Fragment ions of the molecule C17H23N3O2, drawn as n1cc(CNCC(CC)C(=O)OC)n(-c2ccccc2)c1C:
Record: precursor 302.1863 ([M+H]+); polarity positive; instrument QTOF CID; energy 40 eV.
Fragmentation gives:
m/z 91.0545 (rel. int. 8); 117.0574 (rel. int. 4); 118.0653 (rel. int. 24); 130.0654 (rel. int. 7); 159.0922 (rel. int. 100) (C10H11N2+); 171.0921 (rel. int. 22) (C11H11N2+).
Ion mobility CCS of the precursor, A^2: 172.2
